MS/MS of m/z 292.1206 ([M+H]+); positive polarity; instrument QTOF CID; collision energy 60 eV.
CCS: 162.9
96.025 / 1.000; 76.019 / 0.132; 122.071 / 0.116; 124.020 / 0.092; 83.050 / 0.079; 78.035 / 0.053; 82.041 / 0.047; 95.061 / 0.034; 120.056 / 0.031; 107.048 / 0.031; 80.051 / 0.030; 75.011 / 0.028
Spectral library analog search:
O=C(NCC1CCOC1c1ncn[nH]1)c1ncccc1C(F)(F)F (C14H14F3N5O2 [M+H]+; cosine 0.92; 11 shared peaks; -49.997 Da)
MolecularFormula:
C13H14FN5O2
Write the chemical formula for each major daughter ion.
124.020 C6H3FNO+; 122.071 C6H8N3+; 96.025 C5H3FN+; 83.050 C5H7O+
Compound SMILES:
O=C(NCC1CCOC1c1ncn[nH]1)c1ncccc1F
